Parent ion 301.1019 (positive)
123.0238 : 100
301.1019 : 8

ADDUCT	[M+H]+
FORMULA	C13H17FN2O3S
RDBE	6
GROUPS	amide; sulfonamide; benzene ring; aryl fluoride
SMILES	CS(=O)(=O)N1CCCN(C(=O)c2ccccc2F)CC1
INSTRUMENT	Orbitrap ID-X
COLLISION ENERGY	30% (normalized)
